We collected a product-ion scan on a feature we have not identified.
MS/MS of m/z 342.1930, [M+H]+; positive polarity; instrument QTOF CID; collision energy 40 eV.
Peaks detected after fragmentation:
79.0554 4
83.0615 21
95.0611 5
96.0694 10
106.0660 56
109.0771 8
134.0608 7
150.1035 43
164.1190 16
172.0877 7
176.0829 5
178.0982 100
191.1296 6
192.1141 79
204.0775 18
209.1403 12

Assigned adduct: [M+H]+. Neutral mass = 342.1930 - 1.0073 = 341.1857 Da.
Of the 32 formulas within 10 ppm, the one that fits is C18H23N5O2 (+1.6 ppm, RDBE 10).
With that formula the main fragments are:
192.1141 C10H14N3O+, loss of C8H10N2O
178.0982 C9H12N3O+, loss of C9H12N2O
150.1035 C8H12N3+, loss of C10H12N2O2
106.0660 C7H8N+, loss of C11H16N4O2
83.0615 C4H7N2+, loss of C14H17N3O2
Substructures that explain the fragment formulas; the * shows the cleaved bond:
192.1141 *C1CCC(=O)N(C)C1c1nccn1C
106.0660 *c1[nH]ccc1C1CC1
83.0615 *c1nccn1C
Assigned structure CN1C(=O)CCC(NC(=O)c2[nH]ccc2C2CC2)C1c1nccn1C; molecular formula C18H23N5O2.
